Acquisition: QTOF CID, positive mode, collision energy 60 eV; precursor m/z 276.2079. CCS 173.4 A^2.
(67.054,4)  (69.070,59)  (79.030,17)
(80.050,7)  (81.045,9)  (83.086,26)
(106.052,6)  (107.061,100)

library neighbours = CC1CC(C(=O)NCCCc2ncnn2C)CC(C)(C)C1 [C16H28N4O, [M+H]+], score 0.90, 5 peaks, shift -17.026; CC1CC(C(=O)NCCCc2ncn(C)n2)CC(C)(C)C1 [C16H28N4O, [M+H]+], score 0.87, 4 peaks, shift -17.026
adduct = [M+H]+
candidate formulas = C14H30NO2P (-2.9 ppm), C16H25N3O (+3.1 ppm), C15H30ClNO (-3.5 ppm), C9H22FN9 (+8.7 ppm), C13H29N3OS (-9.1 ppm); 6 CHNOPSFCl formulas within 10 ppm
formula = C16H25N3O
fragments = 107.061 C6H7N2+, 83.086 C6H11+, 69.070 C5H9+
smiles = CC1CC(C(=O)NC(C)c2cnccn2)CC(C)(C)C1
